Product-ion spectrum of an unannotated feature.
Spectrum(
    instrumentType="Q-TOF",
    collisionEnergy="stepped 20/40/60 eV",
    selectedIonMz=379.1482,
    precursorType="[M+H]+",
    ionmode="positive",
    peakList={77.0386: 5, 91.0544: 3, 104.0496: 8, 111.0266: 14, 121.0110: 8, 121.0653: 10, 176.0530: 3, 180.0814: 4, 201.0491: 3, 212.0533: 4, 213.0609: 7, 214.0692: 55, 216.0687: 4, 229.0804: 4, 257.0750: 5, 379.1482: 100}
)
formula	C22H22N2O2S
smiles	c1(CC(=O)NC2CCCc3nc(-c4ccccc4)sc32)cccc(OC)c1
